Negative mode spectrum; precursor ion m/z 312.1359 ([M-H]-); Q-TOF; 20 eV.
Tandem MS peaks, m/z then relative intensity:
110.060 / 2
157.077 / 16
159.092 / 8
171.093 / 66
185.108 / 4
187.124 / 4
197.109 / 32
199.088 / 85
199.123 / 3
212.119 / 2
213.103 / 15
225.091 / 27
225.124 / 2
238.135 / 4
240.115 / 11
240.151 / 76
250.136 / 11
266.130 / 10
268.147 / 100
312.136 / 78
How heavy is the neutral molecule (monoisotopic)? 313.1426
Losses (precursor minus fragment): CO2 (carbon dioxide) to 268.147
Assigned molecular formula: C17H19N3O3
Predicted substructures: carboxylic acid; amide; benzene ring
Candidate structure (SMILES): Cc1nc2ccc(C(=O)N(C3CC3)C(C)C(=O)O)cc2nc1C
